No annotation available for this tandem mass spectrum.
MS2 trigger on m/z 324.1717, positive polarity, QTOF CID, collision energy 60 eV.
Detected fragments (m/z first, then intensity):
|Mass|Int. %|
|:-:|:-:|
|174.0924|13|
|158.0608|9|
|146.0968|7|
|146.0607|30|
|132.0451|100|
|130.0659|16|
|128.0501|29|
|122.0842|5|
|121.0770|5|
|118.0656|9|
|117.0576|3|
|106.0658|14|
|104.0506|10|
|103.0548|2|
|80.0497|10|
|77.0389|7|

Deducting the [M+H]+ adduct from the precursor gives 324.1717 - 1.0073 = 323.1644 Da.
Of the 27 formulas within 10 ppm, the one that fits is C19H21N3O2 (+3.2 ppm, RDBE 11).
Fragment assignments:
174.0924 C11H12NO+, loss of C8H10N2O
146.0607 C9H8NO+, loss of C10H14N2O
132.0451 C8H6NO+, loss of C11H16N2O
130.0659 C9H8N+, loss of C10H14N2O2
128.0501 C9H6N+, loss of C10H16N2O2
106.0658 C7H8N+, loss of C12H14N2O2
104.0506 C7H6N+, loss of C12H16N2O2
Substructure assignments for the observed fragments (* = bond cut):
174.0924 *CCC1Cc2ccccc2NC1=O
146.0607 *C1Cc2ccccc2NC1=O
132.0451 *Cc1ccccc1NC(*)=O
106.0658 *C(C)c1ccncc1
Our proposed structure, CC(NC(=O)CCC1Cc2ccccc2NC1=O)c1ccncc1, matches the formula C19H21N3O2.
